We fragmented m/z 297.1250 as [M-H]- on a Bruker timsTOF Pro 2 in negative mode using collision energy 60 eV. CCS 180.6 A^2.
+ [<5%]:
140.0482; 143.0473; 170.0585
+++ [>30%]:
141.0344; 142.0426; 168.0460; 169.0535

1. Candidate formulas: C17H18N2O3 (+1.8 ppm), C14H19FN2O4 (-2.0 ppm), C9H23ClN6OS (-6.6 ppm), C11H23ClN2O5 (+9.1 ppm); 34 CHNOPSFCl formulas within 10 ppm
2. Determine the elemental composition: C17H18N2O3
3. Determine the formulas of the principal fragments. 169.0535 C11H7NO-; 168.0460 C11H6NO-
4. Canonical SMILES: COc1ccc(-c2cncc(C(=O)NC3CCOC3)c2)cc1
